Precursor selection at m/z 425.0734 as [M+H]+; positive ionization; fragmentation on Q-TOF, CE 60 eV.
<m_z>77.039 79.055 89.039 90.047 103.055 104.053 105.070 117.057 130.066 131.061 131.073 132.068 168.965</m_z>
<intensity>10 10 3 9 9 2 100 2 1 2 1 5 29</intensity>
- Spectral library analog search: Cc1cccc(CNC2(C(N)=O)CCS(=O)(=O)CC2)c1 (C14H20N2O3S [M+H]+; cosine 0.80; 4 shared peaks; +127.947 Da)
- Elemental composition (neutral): C19H17BrN6O
- What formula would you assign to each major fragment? 168.965 C7H6Br+, 105.070 C8H9+, 90.047 C7H6+, 79.055 C6H7+, 77.039 C6H5+
- List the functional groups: benzene ring, aryl bromide
- Annotation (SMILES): Cc1ccc(Cc2nnn(Cc3nc(Cc4cccc(Br)c4)no3)n2)cc1
